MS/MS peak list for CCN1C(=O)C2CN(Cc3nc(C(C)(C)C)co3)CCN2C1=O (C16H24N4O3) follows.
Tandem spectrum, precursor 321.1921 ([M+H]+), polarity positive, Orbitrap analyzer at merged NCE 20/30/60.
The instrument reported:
**above 30% of base peak** 97.0758; 138.0913; 196.1080; 321.1922
**5-30%** 54.0337; 56.0494; 57.0697; 68.0493; 110.0964; 125.0708; 126.0912; 153.0658; 167.0816
**below 5%** 70.0650
